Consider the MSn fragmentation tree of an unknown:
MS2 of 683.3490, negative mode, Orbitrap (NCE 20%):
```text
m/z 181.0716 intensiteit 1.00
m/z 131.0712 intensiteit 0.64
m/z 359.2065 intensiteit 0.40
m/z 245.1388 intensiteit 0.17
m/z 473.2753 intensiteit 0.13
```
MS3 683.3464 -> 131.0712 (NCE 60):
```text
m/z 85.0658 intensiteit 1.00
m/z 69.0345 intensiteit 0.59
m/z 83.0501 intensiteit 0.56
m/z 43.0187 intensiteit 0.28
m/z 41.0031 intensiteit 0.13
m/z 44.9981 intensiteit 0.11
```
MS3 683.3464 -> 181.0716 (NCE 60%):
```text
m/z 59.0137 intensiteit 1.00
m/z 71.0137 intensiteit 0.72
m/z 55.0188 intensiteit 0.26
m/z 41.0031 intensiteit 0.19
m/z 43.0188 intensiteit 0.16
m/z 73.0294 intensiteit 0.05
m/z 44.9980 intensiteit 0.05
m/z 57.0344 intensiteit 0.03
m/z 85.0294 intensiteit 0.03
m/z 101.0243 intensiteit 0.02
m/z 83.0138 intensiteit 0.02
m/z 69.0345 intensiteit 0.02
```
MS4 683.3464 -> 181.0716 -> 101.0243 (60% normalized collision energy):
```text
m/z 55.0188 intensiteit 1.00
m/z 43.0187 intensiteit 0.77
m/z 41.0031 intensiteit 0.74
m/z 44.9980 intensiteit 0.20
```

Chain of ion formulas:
C31H55O16- -(C25H44O13)-> C6H11O3-
C31H55O16- -(C25H42O10)-> C6H13O6- -(C2H8O3)-> C4H5O3-
1. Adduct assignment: [M+HCOO]-
2. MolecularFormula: C30H54O14
3. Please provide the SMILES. CCC(C)C(O)C(=O)OC(C(=O)OC(C(=O)OC(C(=O)OCC(O)C(O)C(O)C(O)CO)C(C)CC)C(C)CC)C(C)CC
